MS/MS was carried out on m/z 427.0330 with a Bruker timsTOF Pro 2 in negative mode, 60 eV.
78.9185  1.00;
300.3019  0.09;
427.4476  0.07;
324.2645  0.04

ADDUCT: [M-H]-
FORMULA: C17H21BrN2O4S
FRAGMENTS: 78.9185 Br-
SMILES: c1cc2c(cc1Br)C=C(C(=O)NC1CCN(S(=O)(=O)CC)CC1)CO2
